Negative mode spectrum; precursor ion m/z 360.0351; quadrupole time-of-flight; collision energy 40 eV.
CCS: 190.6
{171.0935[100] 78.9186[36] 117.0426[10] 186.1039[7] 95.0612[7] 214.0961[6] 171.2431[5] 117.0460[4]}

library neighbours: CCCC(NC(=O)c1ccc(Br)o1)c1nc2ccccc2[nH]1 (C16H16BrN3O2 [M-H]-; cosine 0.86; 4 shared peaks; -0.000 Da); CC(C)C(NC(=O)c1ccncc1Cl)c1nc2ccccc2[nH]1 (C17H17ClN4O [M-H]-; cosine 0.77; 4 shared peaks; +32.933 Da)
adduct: [M-H]-
formula: C16H16BrN3O2
diagnostic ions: 78.9186 = bromide
smiles: CC(C)C(NC(=O)c1ccc(Br)o1)c1nc2ccccc2[nH]1
